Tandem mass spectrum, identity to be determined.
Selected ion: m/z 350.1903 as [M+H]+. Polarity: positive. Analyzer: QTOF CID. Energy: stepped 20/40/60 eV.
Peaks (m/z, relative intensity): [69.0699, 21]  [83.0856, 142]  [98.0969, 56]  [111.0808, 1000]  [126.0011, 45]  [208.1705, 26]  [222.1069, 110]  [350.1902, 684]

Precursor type [M+H]+; M(neutral) = 350.1903 - 1.0073 = 349.1830 Da.
Mass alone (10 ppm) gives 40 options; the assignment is C18H27N3O2S, error +1.8 ppm, RDBE 7.
Peak-by-peak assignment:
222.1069 C11H16N3S+, loss of C7H12O2
126.0011 C5H4NOS+, loss of C13H24N2O
111.0808 C7H11O+, loss of C11H17N3OS
98.0969 C6H12N+, loss of C12H16N2O2S
83.0856 C6H11+, loss of C12H17N3O2S
Which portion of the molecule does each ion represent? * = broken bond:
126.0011 *C(=O)c1csnc1C
111.0808 *C(=O)C1(C(C)C)CC1
98.0969 *C1CCCCN(*)C1
83.0856 *C1(C(C)C)CC1
Formula C18H27N3O2S - structure Cc1nscc1C(=O)NC1CCCCN(C(=O)C2(C(C)C)CC2)C1.
